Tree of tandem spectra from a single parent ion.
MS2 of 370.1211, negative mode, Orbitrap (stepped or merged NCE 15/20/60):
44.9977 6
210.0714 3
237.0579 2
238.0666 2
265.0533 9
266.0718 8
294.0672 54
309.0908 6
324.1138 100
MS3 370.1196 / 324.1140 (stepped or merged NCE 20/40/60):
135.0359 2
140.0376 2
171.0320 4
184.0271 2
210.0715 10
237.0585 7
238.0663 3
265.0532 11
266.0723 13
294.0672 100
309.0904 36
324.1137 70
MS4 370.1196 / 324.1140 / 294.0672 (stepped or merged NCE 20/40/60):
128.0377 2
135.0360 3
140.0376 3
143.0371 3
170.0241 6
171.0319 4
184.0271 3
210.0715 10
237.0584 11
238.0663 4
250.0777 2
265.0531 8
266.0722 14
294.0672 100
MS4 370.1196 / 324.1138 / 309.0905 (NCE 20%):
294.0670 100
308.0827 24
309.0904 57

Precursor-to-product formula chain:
C19H17FN3O4-, minus CH2O2 gives C18H15FN3O2-, minus C2H6 gives C16H9FN3O2-
C19H17FN3O4-, minus CH2O2 gives C18H15FN3O2-, minus CH3 gives C17H12FN3O2-
adduct: [M+HCOO]-
formula: C18H16FN3O2
smiles: COc1cc2c(cc1OC)-c1[nH]nc(Nc3cccc(F)c3)c1C2
